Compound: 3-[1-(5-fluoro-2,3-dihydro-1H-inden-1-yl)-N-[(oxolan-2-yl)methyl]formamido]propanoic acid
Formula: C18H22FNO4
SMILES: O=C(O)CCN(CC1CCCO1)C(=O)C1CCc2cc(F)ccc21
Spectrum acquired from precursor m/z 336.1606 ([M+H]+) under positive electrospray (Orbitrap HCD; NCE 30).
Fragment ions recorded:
peak_mz	81.069	114.091	130.028	135.060	174.112	197.011
abundance	24	45	8	98	100	25
annotation	-	C6H12NO+	C8H4NO+	C9H8F+	C8H16NO3+	-
